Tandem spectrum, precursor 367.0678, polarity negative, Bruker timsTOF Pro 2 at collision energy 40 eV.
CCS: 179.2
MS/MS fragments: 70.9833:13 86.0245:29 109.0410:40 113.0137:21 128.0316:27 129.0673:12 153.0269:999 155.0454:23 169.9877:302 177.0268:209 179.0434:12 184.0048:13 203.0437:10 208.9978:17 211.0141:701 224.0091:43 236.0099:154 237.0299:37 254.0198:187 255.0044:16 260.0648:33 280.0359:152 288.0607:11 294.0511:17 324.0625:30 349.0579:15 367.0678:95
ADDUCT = [M-H]-
FORMULA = C15H14F2N4O3S
SMILES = NC(=O)C1CN(C(=O)c2csc(Nc3cc(F)cc(F)c3)n2)CCO1
